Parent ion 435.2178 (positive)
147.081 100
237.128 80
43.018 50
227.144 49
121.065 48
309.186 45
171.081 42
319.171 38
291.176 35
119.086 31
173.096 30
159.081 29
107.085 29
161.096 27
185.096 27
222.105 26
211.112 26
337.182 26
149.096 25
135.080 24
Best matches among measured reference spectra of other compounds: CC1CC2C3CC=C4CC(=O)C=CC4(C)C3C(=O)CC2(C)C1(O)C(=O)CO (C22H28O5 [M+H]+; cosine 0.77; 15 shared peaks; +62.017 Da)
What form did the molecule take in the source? [M+H]+
Candidate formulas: C24H31FO6 (+0.1 ppm), C15H34N2O12 (-1.5 ppm), C16H30N6O8 (-4.6 ppm); 70 CHNOPSFCl formulas within 5 ppm
Q: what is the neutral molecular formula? C24H31FO6
Fragment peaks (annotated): 237.128 C14H18FO2+; 227.144 C13H20FO2+; 147.081 C10H11O+; 121.065 C8H9O+; 43.018 C2H3O+
Name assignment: Dexamethasone acetate
Canonical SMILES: CC(=O)OCC(=O)C1(O)C(C)CC2C3CCC4=CC(=O)C=CC4(C)C3(F)C(O)CC21C
Instrument: Orbitrap ID-X
Collision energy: merged NCE 20/30/60
